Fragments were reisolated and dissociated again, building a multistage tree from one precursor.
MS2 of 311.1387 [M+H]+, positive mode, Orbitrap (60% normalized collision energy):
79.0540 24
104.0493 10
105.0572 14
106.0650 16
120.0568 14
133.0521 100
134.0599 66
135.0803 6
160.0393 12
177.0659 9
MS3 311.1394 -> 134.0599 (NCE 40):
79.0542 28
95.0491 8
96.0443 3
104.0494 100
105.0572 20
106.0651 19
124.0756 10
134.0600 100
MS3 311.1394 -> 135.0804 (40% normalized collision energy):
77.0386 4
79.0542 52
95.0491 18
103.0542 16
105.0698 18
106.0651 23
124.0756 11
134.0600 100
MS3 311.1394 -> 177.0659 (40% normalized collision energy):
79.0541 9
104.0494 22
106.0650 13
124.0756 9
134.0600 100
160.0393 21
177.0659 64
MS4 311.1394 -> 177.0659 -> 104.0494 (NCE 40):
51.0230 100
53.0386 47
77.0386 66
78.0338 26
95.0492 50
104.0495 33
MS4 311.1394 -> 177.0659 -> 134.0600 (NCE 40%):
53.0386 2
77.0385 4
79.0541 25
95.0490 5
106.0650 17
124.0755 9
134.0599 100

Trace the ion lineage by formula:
C18H19N2O3+ -(C10H11NO2)-> C8H8NO+
C18H19N2O3+ -(C9H8N2O2)-> C9H11O+
C18H19N2O3+ -(C9H10O)-> C9H9N2O2+ -(C2H3NO2)-> C7H6N+
C18H19N2O3+ -(C9H10O)-> C9H9N2O2+ -(CHNO)-> C8H8NO+
FORMULA: C18H18N2O3
SMILES: COc1ccc(CCNC(=O)c2cc3nc(C)ccc3o2)cc1
